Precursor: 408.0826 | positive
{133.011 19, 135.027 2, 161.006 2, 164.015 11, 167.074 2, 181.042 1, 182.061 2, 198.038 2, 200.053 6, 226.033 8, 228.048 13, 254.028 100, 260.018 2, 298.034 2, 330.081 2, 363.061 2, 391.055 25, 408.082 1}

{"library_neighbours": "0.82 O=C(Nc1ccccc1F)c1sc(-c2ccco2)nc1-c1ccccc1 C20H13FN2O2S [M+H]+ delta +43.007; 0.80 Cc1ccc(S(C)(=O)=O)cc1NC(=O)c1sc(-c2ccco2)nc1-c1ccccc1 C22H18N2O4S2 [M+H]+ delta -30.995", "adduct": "[M+H]+", "formula": "C21H14FN3O3S", "fragments": "391.055 C21H12FN2O3S+, 228.048 C13H10NOS+, 200.053 C12H10NS+, 164.015 C8H3FNO2+", "groups": "amide; benzene ring; furan; thiazole; aryl fluoride", "smiles": "NC(=O)c1cc(NC(=O)c2sc(-c3ccco3)nc2-c2ccccc2)ccc1F", "instrument": "Bruker timsTOF Pro 2", "collision_energy": "40 eV"}
